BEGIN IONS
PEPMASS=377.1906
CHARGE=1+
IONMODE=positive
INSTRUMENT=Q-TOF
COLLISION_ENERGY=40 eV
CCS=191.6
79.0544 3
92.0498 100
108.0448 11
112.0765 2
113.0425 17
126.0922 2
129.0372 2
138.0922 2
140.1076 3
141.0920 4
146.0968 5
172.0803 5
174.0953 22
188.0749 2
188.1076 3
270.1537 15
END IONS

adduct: [M+H]+
formula: C20H28N2O3S
smiles: C=C(C)CCC(=O)N1CCOC2(CCS(=O)(=Nc3ccccc3)CC2)C1
